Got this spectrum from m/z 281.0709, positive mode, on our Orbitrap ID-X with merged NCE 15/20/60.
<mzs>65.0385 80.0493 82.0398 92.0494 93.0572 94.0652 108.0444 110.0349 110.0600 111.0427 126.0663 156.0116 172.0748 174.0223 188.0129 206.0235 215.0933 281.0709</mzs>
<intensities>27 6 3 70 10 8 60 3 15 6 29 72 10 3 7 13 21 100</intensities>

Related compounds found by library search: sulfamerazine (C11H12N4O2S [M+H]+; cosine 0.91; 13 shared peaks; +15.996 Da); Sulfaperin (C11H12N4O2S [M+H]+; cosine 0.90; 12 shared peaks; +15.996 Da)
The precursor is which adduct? [M+H]+
Formula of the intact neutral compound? C11H12N4O3S
What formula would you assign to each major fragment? 156.0116 C6H6NO2S+; 126.0663 C5H8N3O+; 92.0494 C6H6N+
Class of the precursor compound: Benzenoids > Benzene and substituted derivatives > Benzenesulfonamides
Structural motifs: methoxy; aniline nitrogen; sulfonamide; benzene ring; pyrimidine
Output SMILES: COc1cnc(NS(=O)(=O)c2ccc(N)cc2)nc1
Can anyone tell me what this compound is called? sulfameter
